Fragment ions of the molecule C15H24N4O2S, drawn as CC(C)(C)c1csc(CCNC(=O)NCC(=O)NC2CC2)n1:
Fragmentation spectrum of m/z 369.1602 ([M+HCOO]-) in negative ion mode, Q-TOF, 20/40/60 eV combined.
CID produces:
369.1590 4
323.1534 10
156.0777 83
113.0725 100
